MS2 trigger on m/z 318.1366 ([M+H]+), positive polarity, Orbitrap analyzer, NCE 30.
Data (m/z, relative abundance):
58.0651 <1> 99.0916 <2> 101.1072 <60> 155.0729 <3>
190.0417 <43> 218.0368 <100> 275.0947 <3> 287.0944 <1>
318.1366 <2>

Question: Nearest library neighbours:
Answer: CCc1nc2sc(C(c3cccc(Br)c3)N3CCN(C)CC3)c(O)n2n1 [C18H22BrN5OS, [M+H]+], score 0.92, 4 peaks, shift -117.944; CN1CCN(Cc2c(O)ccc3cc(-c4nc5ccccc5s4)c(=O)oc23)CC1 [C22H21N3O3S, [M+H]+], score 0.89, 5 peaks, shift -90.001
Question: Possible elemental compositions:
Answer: C12H25F2NO2S2 (-0.5 ppm), C17H20ClN3O (-0.5 ppm), C9H22Cl2FN7 (-1.4 ppm), C12H17F2N5O3 (-2.0 ppm); 18 CHNOPSFCl formulas within 5 ppm
Question: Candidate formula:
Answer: C17H20ClN3O
Question: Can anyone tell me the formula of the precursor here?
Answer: C17H21ClN3O+
Question: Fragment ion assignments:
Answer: 218.0368 C12H9ClNO+, 190.0417 C11H9ClN+, 101.1072 C5H13N2+
Question: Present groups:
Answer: amide, tertiary amine, benzene ring, piperazine, aryl chloride
Question: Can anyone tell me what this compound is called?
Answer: 2-[1-(3-CHLOROPHENYL)-1H-PYRROL-2-YL]-1-(4-METHYLPIPERAZIN-1-YL)ETHAN-1-ONE
Question: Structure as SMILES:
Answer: CN1CCN(C(=O)Cc2cccn2-c2cccc(Cl)c2)CC1
